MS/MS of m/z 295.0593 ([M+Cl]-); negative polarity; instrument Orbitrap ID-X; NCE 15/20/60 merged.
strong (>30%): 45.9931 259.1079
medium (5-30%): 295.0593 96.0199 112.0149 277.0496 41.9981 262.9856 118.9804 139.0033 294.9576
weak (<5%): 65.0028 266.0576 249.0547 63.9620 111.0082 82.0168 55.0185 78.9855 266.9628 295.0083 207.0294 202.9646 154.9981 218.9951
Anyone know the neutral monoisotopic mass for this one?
260.0909
Major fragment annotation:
112.0149 C3H2N3O2-; 96.0199 C3H2N3O-; 45.9931 NO2-
Identify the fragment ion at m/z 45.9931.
NO2-
Structurally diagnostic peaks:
41.9981 = cyanate
Assigned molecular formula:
C12H12N4O3
functional_groups:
amide; nitro; benzene ring; imidazole
Known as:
Benznidazole
Structure, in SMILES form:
O=C(Cn1ccnc1[N+](=O)[O-])NCc1ccccc1
